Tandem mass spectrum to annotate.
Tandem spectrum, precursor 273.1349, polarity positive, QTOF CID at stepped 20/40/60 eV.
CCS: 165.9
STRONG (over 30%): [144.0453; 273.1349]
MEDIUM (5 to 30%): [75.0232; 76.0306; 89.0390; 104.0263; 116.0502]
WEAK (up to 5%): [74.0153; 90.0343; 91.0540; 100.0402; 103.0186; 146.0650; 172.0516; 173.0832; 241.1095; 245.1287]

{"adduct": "[M+H]+", "neutral_mass": "272.1273", "precursor_ion": "C14H17N4O2+", "formula": "C14H16N4O2", "smiles": "c1cc(-n2ccnn2)ccc1C(=O)N1CCC(OC)C1"}
